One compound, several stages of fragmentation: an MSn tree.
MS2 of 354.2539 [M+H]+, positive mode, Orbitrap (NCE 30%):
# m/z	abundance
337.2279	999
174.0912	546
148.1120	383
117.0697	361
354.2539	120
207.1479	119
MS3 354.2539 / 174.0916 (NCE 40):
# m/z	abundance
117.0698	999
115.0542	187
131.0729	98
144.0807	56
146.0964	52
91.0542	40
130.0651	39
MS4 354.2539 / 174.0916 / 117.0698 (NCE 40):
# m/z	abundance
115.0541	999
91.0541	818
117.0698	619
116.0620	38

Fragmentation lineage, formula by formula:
C22H32N3O+, minus C11H20N2 gives C11H12NO+, minus C2H3NO gives C9H9+
Provide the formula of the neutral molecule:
C22H31N3O
Title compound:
1-[(2-aminoadamantan-2-yl)methyl]-3-(2,3-dihydro-1H-inden-2-yl)-3-methylurea
Write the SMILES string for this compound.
CN(C(=O)NCC1(N)C2CC3CC(C2)CC1C3)C1Cc2ccccc2C1
